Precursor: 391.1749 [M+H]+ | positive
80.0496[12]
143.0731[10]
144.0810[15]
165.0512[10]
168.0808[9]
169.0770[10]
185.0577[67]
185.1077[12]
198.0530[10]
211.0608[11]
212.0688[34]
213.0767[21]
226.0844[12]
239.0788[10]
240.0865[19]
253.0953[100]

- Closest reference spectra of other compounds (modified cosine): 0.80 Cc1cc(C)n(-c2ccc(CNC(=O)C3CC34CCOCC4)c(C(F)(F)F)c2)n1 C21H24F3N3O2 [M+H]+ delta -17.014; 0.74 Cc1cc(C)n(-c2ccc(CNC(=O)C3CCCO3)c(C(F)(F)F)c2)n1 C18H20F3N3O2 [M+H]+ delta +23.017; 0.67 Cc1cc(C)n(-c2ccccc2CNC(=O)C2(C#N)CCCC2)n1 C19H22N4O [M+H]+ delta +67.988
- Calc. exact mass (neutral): 390.1667
- Formulas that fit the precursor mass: C21H26O7 (-0.6 ppm), C20H21F3N4O (+2.2 ppm), C14H31FN2O5S2 (+4.6 ppm), C19H25F3O5 (+5.7 ppm), C13H26F3N4O4P (+8.3 ppm); 112 CHNOPSFCl formulas within 10 ppm
- Provide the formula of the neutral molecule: C20H21F3N4O
- Write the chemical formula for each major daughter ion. 253.0953 C13H12F3N2+, 240.0865 C12H11F3N2+, 239.0788 C12H10F3N2+, 185.1077 C12H13N2+, 80.0496 C5H6N+
- Total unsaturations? 11
- Which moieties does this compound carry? amide, nitrile, benzene ring, pyrazole, trifluoromethyl
- Assigned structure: Cc1cc(C)n(-c2ccc(CNC(=O)C3(C#N)CCCC3)c(C(F)(F)F)c2)n1
- Instrument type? Bruker timsTOF Pro 2
- Energy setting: 60 eV
- Collision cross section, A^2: 185.4
